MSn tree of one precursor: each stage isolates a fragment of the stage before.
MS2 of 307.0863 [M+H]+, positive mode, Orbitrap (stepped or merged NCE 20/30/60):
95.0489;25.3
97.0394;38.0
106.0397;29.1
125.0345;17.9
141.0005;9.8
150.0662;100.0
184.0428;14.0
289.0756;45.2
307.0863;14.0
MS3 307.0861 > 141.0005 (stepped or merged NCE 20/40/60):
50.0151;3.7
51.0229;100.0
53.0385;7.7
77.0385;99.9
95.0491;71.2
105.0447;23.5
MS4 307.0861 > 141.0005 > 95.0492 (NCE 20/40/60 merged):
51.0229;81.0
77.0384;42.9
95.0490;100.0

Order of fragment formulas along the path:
C13H15N4O3S+ -(C7H10N4O)-> C6H5O2S+
1. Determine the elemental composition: C13H14N4O3S
2. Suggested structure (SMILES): O=C(NCCNS(=O)(=O)c1ccccc1)c1cnccn1
